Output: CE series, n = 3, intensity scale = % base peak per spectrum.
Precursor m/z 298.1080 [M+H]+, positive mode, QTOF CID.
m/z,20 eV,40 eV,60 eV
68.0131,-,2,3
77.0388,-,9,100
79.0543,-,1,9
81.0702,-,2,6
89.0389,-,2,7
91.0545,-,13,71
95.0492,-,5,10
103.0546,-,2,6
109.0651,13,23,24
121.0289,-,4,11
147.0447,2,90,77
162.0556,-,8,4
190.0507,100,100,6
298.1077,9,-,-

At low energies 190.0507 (C10H8NO3+) dominates the spectrum; 77.0388 (C6H5+) does so at high energies.
1. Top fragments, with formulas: 190.0507 C10H8NO3+, 147.0447 C9H7O2+, 121.0289 C7H5O2+, 109.0651 C7H9O+, 91.0545 C7H7+, 77.0388 C6H5+
2. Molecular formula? C17H15NO4
3. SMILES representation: Cc1ccc(C(C)NC(=O)c2cc(=O)c3ccccc3o2)o1
4. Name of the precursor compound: N-[1-(5-methylfuran-2-yl)ethyl]-4-oxo-4H-chromene-2-carboxamide
